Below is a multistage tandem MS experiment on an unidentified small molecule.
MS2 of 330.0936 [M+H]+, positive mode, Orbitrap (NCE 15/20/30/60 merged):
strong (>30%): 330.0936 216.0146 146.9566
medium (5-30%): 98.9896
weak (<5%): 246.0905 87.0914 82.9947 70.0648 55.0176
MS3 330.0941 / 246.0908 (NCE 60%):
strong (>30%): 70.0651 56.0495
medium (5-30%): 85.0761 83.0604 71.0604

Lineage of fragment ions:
C13H20N3O3S2+, minus C4H4S gives C9H16N3O3S+
- Candidate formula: C13H19N3O3S2
- SMILES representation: O=C(C1CCCN1S(=O)(=O)c1cccs1)N1CCNCC1
